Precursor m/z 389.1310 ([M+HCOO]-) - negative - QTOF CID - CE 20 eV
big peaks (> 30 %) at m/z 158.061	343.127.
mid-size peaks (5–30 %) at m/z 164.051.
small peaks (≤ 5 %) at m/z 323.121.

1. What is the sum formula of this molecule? C19H18F2N2O2
2. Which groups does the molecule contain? amide; lactam; benzene ring; aryl fluoride
3. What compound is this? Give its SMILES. CC(NC(=O)CCc1ccc(F)cc1F)c1ccc2c(c1)CC(=O)N2
